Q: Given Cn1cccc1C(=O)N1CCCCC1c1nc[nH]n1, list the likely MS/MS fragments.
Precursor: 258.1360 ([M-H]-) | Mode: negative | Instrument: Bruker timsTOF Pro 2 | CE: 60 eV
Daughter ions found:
80.051 5
81.034 100
105.034 2
107.048 37
118.041 21
132.055 4
134.072 13
134.076 7
